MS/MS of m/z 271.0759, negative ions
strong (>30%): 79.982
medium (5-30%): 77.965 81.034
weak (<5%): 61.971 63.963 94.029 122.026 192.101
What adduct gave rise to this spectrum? [M-H]-. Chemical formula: C11H16N2O4S. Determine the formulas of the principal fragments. 81.034 C5H5O-; 79.982 H2NO2S-; 77.965 NO2S-; 63.963 O2S-; 61.971 NOS-. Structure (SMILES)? Cc1oc(C(=O)NC2CCCC2)cc1S(N)(=O)=O. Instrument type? Bruker timsTOF Pro 2. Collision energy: 40 eV. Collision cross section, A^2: 172.4.
